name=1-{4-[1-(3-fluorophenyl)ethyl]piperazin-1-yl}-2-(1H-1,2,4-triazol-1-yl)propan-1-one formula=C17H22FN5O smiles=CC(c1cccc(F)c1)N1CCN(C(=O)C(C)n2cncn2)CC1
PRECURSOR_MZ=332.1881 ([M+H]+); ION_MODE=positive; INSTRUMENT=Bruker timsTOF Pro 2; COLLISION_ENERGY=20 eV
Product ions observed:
High (>30%)	210.136 [C9H16N5O+]	332.189 [C17H23FN5O+]
Mid (5-30%)	123.061 [C8H8F+]	141.103 [C7H13N2O+]
Low (<5%)	113.108 [C6H13N2+]
CCS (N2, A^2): 174.4
